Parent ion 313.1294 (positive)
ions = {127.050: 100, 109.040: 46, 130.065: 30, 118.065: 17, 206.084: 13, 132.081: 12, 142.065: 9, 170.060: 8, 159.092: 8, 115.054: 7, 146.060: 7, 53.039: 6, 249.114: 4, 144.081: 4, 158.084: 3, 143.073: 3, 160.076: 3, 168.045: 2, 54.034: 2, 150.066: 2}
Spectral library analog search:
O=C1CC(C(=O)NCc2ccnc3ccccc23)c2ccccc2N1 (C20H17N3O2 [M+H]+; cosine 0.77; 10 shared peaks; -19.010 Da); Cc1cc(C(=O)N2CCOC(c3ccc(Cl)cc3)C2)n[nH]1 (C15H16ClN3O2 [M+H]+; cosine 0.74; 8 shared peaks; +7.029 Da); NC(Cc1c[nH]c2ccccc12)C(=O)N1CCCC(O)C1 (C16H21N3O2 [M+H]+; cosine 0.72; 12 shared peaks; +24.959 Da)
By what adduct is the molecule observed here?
[M+H]+
Possible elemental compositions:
C16H16N4O3 (-0.4 ppm), C16H24O2S2 (+1.1 ppm), C13H25FO3S2 (-2.5 ppm), C15H20O7 (+3.9 ppm); 22 CHNOPSFCl formulas within 5 ppm
Formula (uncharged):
C16H16N4O3
List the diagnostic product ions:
159.092 = tryptophan immonium; 130.065 = indolylmethyl (quinolinium)
Q: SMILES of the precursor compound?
Cc1cc(C(=O)NC(Cc2c[nH]c3ccccc23)C(=O)O)n[nH]1
Instrument:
Orbitrap ID-X
Which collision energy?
NCE 60
